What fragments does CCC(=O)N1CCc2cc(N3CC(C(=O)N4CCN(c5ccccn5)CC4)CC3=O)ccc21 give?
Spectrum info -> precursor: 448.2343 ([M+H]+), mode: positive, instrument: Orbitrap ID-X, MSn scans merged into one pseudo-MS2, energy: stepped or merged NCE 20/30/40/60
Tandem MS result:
Big peaks (over 30%): 203.1178 147.0915 246.1237 448.2338 96.0443
Mid-size peaks (5 to 30%): 120.0806 118.0650 392.2080 119.0728 121.0759 44.0495 78.0337 126.0548 132.0681 55.0178 148.0868
